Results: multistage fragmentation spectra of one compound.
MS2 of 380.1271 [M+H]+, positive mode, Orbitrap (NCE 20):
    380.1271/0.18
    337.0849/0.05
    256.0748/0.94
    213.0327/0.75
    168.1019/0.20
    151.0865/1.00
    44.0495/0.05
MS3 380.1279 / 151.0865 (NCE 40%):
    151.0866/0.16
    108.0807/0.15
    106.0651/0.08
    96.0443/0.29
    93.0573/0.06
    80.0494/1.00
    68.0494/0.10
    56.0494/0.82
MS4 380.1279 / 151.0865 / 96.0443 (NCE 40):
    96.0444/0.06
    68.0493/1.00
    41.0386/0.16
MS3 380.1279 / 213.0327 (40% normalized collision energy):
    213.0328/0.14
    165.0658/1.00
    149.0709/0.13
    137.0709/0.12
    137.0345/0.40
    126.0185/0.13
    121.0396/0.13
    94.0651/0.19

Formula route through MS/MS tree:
C17H22N3O5S+, minus C9H11NO4S gives C8H11N2O+, minus C3H5N gives C5H6NO+
C17H22N3O5S+, minus C9H13NO2 gives C8H9N2O3S+
formula: C17H21N3O5S
smiles: COc1ccccc1OCCNS(=O)(=O)c1cc2n(c1)CCCNC2=O
